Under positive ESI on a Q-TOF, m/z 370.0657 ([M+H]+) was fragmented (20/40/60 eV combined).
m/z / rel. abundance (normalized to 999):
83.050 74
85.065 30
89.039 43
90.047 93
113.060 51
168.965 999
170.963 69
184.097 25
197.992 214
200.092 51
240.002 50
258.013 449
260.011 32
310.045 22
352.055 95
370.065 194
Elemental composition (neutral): C16H20BrNO4
Which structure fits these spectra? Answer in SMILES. CC1CC(C(=O)N(CCC(=O)O)Cc2cccc(Br)c2)CO1
